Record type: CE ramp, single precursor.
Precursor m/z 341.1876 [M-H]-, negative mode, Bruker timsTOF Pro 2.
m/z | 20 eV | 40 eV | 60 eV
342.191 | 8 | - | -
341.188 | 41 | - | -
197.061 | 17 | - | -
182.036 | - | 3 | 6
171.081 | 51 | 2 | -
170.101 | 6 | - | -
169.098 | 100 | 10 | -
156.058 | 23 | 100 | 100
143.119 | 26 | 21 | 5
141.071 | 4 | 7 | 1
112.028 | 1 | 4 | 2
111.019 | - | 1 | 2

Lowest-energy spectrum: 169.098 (C8H13N2O2-) on top. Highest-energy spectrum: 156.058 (C11H8O-) on top.
Q: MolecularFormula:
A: C20H26N2O3
Q: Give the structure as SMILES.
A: COc1ccc2cccc(CC(=O)NC(C)(CC(C)C)C(N)=O)c2c1
